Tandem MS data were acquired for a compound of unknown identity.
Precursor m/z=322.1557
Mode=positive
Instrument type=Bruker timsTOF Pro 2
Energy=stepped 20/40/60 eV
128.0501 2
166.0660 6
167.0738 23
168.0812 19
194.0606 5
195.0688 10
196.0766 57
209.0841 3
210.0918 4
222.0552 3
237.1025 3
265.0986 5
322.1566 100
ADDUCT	[M+H]+
NEUTRAL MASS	321.1477
PRECURSOR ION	C19H20N3O2+
FRAGMENTS	196.0766 C13H10NO+, 195.0688 C13H9NO+, 168.0812 C12H10N+, 167.0738 C12H9N+, 166.0660 C12H8N+
FORMULA	C19H19N3O2
RDBE	12
GROUPS	amide, tertiary amine, benzene ring, pyridine, piperazine, furan
SMILES	c1(-c2cc(C(=O)N3CCN(C)CC3)c3ccccc3n2)ccco1
